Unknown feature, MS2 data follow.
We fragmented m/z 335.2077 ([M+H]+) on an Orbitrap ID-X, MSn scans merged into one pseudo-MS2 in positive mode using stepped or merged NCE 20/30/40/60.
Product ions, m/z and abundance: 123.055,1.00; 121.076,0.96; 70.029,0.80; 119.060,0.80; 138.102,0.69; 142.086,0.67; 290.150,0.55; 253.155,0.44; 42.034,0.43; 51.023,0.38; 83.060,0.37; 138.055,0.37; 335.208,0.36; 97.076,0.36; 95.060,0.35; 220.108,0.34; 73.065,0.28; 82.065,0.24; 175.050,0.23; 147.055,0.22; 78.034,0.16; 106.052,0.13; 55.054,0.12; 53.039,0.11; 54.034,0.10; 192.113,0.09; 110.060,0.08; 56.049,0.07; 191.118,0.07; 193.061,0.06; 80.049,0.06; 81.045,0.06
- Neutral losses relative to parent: C2H7N (dimethylamine or ethylamine) to 290.150
- What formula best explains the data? C17H26N4O3
- Functional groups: amide; lactam; morpholine; imidazole
- Structure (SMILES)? CCN1C(=O)CC(C(=O)N2CCOC(C)(C)C2)C1c1nccn1C
